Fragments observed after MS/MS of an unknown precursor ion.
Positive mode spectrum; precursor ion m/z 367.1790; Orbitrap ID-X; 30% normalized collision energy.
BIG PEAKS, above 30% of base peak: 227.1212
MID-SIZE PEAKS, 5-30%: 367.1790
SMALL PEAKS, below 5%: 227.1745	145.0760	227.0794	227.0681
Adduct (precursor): [M+H]+. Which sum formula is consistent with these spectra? C17H26N4O3S. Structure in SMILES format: c1(CN2CCCC(C(=O)N3CCSCC3)C2)nnc(C2CCOC2)o1.
